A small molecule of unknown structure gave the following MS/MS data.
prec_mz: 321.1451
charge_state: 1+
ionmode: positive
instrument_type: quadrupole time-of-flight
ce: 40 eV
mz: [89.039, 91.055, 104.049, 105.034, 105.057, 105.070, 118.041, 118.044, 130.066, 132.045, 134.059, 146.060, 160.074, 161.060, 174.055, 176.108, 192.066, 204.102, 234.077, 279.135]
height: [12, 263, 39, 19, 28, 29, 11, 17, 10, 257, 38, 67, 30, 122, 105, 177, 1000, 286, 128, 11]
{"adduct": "[M+H]+", "formula": "C16H20N2O5", "smiles": "CC(=O)OCC(=O)NCc1ccc(C(=O)N2CCOCC2)cc1"}
